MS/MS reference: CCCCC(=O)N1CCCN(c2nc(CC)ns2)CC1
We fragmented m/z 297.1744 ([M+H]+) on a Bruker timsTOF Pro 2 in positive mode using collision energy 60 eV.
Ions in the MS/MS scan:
156.060:418[C6H10N3S+] 142.045:680[C5H8N3S+] 115.033:999[C4H7N2S+] 113.018:527[C4H5N2S+] 102.038:315 101.018:289[C3H5N2S+] 88.022:598 87.002:304[C2H3N2S+]
Ion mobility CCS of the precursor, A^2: 164.4
